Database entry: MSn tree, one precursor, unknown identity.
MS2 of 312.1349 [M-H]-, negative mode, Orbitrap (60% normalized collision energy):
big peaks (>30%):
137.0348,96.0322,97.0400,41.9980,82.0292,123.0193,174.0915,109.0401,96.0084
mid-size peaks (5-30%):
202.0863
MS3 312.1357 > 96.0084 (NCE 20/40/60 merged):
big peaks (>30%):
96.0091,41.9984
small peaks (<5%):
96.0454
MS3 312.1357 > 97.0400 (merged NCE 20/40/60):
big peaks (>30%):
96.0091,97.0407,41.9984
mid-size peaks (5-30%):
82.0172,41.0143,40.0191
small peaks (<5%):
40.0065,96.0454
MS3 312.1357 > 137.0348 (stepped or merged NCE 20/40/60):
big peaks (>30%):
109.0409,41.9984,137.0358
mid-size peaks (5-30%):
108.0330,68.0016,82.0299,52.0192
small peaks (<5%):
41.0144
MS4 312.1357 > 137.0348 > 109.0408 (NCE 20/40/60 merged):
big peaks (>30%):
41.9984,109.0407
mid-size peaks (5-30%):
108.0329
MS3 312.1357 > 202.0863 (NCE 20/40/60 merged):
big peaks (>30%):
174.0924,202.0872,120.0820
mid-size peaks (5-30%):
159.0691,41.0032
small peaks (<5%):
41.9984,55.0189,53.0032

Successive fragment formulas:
C17H18N3O3- -(C13H16N2O)-> C4H2NO2-
C17H18N3O3- -(C13H13NO2)-> C4H5N2O-
C17H18N3O3- -(C11H13NO)-> C6H5N2O2- -(CO)-> C5H5N2O-
C17H18N3O3- -(C5H6N2O)-> C12H12NO2-
FORMULA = C17H19N3O3
SMILES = c1(NC(=O)C2CC(=O)N(c3ccc(CC)cc3)C2)cc(C)on1
NAME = 1-(4-ethylphenyl)-N-(5-methyl-1,2-oxazol-3-yl)-5-oxopyrrolidine-3-carboxamide
